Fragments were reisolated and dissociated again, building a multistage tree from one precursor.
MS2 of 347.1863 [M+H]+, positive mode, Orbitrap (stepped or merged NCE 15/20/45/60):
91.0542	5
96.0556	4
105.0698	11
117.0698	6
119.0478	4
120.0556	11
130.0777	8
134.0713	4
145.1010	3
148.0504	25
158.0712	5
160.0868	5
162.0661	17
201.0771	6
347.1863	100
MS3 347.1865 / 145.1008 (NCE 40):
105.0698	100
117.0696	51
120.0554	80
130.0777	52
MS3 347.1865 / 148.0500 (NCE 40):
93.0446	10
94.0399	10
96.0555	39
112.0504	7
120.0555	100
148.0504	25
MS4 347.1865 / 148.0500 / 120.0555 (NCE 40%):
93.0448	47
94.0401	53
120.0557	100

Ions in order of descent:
C21H23N4O+, minus C10H10N4O gives C11H13+
C21H23N4O+, minus C14H17N gives C7H6N3O+, minus CO gives C6H6N3+
Question: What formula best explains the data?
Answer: C21H22N4O
Question: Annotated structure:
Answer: Cc1ccccc1C1CC(N(C(=O)c2cnc3nccn3c2)C2CC2)C1
